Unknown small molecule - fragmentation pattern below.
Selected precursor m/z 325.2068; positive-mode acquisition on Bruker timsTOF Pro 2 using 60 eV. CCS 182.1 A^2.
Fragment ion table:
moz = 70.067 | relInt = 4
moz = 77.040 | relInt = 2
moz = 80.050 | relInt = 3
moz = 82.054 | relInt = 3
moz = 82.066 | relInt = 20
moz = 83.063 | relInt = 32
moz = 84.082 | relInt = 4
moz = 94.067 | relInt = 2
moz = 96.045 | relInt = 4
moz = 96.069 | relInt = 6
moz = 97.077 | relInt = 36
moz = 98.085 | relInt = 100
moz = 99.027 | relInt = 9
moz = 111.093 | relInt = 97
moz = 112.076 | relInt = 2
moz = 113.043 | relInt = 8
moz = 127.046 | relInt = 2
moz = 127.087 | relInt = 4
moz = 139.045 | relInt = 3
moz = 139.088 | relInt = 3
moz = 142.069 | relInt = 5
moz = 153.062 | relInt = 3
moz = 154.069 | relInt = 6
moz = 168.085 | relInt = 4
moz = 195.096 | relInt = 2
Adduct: [M+H]+
Identify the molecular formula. C16H28N4OS
Any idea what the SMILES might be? CN(C)C(=O)CN1CCN(Cc2nc(C(C)(C)C)cs2)CC1
